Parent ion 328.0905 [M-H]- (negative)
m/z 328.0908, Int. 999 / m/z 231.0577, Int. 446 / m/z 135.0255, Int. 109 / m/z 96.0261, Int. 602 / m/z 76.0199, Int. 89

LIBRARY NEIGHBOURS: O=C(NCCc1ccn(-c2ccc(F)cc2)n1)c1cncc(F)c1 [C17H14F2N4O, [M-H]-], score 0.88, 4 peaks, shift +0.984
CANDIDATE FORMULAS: C17H13F2N3O2 (+0.6 ppm), C10H24N3O3PS2 (-5.8 ppm), C9H18ClF2N7S (-7.1 ppm); 63 CHNOPSFCl formulas within 10 ppm
FORMULA: C17H13F2N3O2
PRECURSOR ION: C17H12F2N3O2-
FRAGMENTS: 231.0577 C12H8FN2O2-
SMILES: O=C(NCCc1coc(-c2ccc(F)cc2)n1)c1cncc(F)c1
INSTRUMENT: Bruker timsTOF Pro 2
COLLISION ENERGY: 20/40/60 eV combined
CCS: 180.4
